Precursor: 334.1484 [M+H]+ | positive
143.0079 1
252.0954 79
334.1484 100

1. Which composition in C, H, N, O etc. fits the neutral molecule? C18H21ClFN3
2. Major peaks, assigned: 252.0954 C14H16ClFN+
3. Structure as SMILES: Cc1cnn(C2CC3CCC(C2)N3Cc2c(F)cccc2Cl)c1
4. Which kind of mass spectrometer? Orbitrap ID-X
5. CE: 20% (normalized)
